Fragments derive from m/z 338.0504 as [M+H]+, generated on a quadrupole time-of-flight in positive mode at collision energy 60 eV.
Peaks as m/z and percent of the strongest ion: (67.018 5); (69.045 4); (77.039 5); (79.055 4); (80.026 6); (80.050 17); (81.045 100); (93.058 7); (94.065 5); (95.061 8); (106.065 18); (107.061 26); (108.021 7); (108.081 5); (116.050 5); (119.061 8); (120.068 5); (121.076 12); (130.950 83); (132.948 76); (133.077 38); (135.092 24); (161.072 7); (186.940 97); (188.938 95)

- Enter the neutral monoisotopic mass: 337.0426
- What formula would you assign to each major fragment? 186.940 C6H4BrO2+; 133.077 C8H9N2+; 130.950 C4H4Br+; 107.061 C6H7N2+; 81.045 C4H5N2+
- Precursor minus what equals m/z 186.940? C8H13N3
- Suggest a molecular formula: C14H16BrN3O2
- Rings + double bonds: 8
- Contained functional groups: amide, piperidine, furan, pyrazole, aryl bromide
- Molecule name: 1-(5-bromo-3-methylfuran-2-carbonyl)-3-(1H-pyrazol-5-yl)piperidine
- Top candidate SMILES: Cc1cc(Br)oc1C(=O)N1CCCC(c2ccn[nH]2)C1
